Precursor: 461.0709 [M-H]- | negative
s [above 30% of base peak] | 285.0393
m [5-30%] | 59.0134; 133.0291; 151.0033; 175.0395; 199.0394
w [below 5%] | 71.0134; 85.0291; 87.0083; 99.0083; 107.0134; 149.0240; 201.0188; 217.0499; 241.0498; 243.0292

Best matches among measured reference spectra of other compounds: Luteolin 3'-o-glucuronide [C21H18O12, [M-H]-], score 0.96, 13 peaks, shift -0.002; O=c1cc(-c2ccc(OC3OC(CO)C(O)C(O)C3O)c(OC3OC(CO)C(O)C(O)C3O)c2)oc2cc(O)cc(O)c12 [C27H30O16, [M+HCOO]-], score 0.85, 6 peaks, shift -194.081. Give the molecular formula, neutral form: C21H18O12. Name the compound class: Phenylpropanoids and polyketides > Flavonoids > Flavonoid glycosides. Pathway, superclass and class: Shikimates and Phenylpropanoids; Flavonoids. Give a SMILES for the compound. O=C(O)C1OC(Oc2cc(O)c3c(=O)cc(-c4ccc(O)c(O)c4)oc3c2)C(O)C(O)C1O. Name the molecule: Luteolin-7-glucuronide. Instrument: Orbitrap ID-X. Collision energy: 60% (normalized).
